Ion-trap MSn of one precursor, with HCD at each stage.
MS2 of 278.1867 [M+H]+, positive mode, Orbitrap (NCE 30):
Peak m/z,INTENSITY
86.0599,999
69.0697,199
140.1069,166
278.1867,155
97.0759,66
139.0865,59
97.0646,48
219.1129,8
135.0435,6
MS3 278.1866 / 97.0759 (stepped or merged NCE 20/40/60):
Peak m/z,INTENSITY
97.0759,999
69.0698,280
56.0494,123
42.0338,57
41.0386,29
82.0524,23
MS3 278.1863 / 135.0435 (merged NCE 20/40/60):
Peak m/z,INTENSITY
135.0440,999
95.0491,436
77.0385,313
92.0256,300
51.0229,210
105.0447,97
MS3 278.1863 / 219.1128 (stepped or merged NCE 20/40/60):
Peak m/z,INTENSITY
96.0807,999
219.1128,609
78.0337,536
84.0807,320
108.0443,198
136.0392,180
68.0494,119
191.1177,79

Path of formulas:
C15H24N3O2+, minus C10H15NO2 gives C5H9N2+
C15H24N3O2+, minus C7H17N3 gives C8H7O2+
C15H24N3O2+, minus C3H9N gives C12H15N2O2+
{"formula": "C15H23N3O2", "smiles": "Cc1n[nH]c(C)c1C1COCCN1C(=O)C1CCCC1"}
